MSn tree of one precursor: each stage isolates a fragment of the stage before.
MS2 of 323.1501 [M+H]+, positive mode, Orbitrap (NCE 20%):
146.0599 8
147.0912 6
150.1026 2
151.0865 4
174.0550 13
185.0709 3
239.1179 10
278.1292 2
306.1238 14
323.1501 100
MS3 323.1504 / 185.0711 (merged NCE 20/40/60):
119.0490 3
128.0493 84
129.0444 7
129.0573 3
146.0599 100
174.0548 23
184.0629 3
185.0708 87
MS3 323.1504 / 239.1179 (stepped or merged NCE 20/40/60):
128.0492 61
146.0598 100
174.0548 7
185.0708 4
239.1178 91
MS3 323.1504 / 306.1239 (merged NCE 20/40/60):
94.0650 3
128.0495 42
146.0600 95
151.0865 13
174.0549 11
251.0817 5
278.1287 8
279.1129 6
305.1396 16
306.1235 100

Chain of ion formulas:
C18H19N4O2+, minus C7H10N2O gives C11H9N2O+
C18H19N4O2+, minus C3H4N2O gives C15H15N2O+
C18H19N4O2+, minus H3N gives C18H16N3O2+
What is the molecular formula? C18H18N4O2
Compound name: 3-[1-(ISOQUINOLINE-1-CARBONYL)PIPERIDIN-4-YL]-1,2-OXAZOL-5-AMINE
Report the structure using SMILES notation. Nc1cc(C2CCN(C(=O)c3nccc4ccccc34)CC2)no1
